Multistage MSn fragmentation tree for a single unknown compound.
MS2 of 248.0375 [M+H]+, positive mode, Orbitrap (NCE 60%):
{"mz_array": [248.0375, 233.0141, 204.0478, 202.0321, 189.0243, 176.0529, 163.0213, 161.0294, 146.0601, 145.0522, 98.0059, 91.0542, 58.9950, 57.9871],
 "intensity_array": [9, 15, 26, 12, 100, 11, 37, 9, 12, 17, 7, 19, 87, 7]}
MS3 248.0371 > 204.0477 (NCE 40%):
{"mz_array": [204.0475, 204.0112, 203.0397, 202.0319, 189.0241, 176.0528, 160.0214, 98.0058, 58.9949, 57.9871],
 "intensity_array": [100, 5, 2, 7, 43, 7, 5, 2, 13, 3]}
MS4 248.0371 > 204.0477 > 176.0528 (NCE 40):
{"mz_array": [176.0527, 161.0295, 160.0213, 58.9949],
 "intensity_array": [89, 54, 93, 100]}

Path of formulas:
C12H10NO3S+ -(CO2)-> C11H10NOS+ -(CO)-> C10H10NS+
Give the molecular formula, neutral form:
C12H9NO3S
What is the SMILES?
c1cc2c(cc1-c1ncc(C(=O)O)s1)CCO2
